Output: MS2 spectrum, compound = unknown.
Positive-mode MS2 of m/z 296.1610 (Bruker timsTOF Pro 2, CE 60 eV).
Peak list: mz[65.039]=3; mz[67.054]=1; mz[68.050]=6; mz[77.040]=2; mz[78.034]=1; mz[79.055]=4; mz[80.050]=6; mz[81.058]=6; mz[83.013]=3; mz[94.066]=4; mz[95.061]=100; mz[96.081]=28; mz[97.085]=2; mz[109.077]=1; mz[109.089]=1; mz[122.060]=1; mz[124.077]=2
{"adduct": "[M+H]+", "fragments": "96.081 C6H10N+, 95.061 C5H7N2+, 94.066 C6H8N+, 81.058 C5H7N+, 80.050 C5H6N+, 79.055 C6H7+, 68.050 C4H6N+", "formula": "C14H21N3O4", "rdbe": "6", "smiles": "COCC1(C(=O)O)CCCN(C(=O)Cn2cc(C)cn2)C1"}
